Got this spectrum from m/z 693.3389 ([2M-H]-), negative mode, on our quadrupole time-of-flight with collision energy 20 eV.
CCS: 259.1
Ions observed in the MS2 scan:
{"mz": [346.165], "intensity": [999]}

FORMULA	C19H25NO5
FRAGMENTS	346.165 C19H24NO5-
